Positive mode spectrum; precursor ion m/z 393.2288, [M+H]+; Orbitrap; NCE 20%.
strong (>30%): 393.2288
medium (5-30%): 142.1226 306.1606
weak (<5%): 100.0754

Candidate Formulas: C23H28N4O2 (+0.8 ppm), C10H27F3N10O3 (-1.1 ppm), C13H26F2N10O2 (+1.8 ppm); 29 CHNOPSFCl formulas within 5 ppm
Formula: C23H28N4O2
Precursor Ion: C23H29N4O2+
Fragments: 306.1606 C19H20N3O+, 142.1226 C8H16NO+
Rdbe: 12
Smiles: CCC(CN1CCOCC1)Nc1nc(-c2ccc(OC)cc2)nc2ccccc12
Name: 2-(4-METHOXYPHENYL)-N-[1-(MORPHOLIN-4-YL)BUTAN-2-YL]QUINAZOLIN-4-AMINE
